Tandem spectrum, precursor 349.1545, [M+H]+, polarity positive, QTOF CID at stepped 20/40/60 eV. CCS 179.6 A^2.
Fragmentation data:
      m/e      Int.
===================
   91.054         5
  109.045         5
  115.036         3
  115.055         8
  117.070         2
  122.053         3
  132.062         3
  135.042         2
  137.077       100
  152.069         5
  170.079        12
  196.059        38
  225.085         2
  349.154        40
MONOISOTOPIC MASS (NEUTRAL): 348.1461
Possible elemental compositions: C9H20F4N8S (+1.3 ppm), C10H25FN4O6S (-1.9 ppm), C11H26F2N4O2S2 (+2.0 ppm), C16H23F3N2OS (-3.1 ppm), C16H20F4N2O2 (+3.3 ppm); 67 CHNOPSFCl formulas within 10 ppm
What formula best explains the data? C16H20F4N2O2
Precursor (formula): C16H21F4N2O2+
Annotate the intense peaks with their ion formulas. 196.059 C7H9F3NO2+; 170.079 C6H11F3NO+; 152.069 C6H9F3N+; 137.077 C6H11F2O+; 122.053 C8H7F+; 115.055 C9H7+; 109.045 C7H6F+; 91.054 C7H7+
Diagnostic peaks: 109.045 = fluorobenzyl; 91.054 = benzyl/tropylium
Structure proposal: Cc1cc(CNC(=O)N2CCC(O)(C(F)(F)F)CC2)cc(C)c1F
Compound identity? N-[(4-fluoro-3,5-dimethylphenyl)methyl]-4-hydroxy-4-(trifluoromethyl)piperidine-1-carboxamide
